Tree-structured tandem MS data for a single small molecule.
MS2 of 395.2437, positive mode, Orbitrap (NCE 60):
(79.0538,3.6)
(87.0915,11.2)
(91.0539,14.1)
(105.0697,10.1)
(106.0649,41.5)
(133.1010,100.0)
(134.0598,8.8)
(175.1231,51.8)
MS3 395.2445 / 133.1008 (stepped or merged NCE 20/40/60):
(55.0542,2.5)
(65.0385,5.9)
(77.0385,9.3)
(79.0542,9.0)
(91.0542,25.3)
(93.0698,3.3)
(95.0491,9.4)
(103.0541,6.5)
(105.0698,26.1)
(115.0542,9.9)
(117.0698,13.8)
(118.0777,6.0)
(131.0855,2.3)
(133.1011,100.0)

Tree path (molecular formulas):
C23H31N4O2+, minus C13H18N4O2 gives C10H13+
{"adduct": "[M+H]+", "formula": "C23H30N4O2", "smiles": "Cc1cc(C)c(CNC(=O)N2CCN(C(C(N)=O)c3ccccc3)CC2)c(C)c1"}
